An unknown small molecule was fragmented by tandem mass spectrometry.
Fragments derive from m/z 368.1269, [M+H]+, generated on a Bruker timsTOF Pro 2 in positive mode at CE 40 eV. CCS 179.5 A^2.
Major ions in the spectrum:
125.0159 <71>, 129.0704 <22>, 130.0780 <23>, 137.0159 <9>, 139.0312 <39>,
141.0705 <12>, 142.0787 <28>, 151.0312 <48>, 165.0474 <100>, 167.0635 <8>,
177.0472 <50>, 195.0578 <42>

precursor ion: C18H23ClNO5+
diagnostic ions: 125.0159 = chlorobenzyl
formula: C18H22ClNO5
name: 2-{4-[4-(3-chlorophenyl)oxane-4-carbonyl]morpholin-2-yl}acetic acid
smiles: O=C(O)CC1CN(C(=O)C2(c3cccc(Cl)c3)CCOCC2)CCO1
